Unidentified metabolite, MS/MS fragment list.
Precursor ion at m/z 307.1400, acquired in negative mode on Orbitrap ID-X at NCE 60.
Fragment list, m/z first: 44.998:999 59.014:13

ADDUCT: [M+HCOO]-
FORMULA: C12H22O6
SMILES: OC1C(CO)OC(OCCC=CCC)C(O)C1O
NAME: (z)-3-hexenyl beta-d-glucopyranoside
